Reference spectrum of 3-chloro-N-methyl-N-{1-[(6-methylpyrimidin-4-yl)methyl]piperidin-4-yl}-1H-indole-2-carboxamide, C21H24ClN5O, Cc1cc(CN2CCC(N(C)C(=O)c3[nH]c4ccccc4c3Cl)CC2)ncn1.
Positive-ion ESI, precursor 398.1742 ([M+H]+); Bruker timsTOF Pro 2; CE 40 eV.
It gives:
68.0497 / 4 | 82.0650 / 5 | 83.0730 / 14 | 96.0808 / 8 | 108.0684 / 10 |
136.0873 / 100 | 147.0918 / 4 | 148.0881 / 4 | 149.1076 / 3 | 159.0921 / 5 |
162.1028 / 6 | 173.1071 / 3 | 178.0060 / 5 | 190.1344 / 82 | 221.1764 / 5
Ion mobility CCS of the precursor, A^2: 199.7
